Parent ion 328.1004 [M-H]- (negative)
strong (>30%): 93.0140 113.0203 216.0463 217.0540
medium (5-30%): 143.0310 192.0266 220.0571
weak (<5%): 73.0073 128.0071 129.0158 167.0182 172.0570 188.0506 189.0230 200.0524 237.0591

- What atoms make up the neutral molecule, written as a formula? C15H17F2NO5
- Peak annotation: 216.0463 C12H7FNO2-, 200.0524 C9H8F2NO2-, 192.0266 C10H4F2NO-, 189.0230 C10H4FNO2-, 143.0310 C7H5F2O-, 129.0158 C6H3F2O-, 113.0203 C6H3F2-, 93.0140 C6H2F-
- Tentative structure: COCC1(C(=O)O)CCN(C(=O)c2c(F)ccc(F)c2OC)C1
- MS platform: Bruker timsTOF Pro 2
- Energy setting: 40 eV
- CCS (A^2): 182.9
